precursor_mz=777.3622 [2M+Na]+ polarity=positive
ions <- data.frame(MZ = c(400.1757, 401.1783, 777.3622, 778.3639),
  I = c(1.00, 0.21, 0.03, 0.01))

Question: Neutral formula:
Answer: C21H23N5O2
Question: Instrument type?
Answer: Bruker timsTOF Pro 2
Question: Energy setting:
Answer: stepped 20/40/60 eV
Question: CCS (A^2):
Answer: 278.8
